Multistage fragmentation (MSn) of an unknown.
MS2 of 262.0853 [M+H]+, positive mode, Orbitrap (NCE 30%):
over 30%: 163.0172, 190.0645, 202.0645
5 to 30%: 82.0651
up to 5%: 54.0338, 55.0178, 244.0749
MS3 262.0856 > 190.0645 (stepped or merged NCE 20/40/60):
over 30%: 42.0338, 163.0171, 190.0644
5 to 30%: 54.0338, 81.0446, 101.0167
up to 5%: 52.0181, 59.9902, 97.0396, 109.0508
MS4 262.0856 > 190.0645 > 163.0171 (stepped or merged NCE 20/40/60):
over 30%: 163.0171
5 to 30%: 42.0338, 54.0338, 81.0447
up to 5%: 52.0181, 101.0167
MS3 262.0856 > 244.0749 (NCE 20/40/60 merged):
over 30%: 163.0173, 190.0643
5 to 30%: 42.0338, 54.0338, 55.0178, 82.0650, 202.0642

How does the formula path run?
C9H16N3O4S+ -(C3H4O2)-> C6H12N3O2S+
C9H16N3O4S+ -(H2O)-> C9H14N3O3S+
formula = C9H15N3O4S
smiles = CCN(CCC(=O)O)S(=O)(=O)c1cn(C)cn1
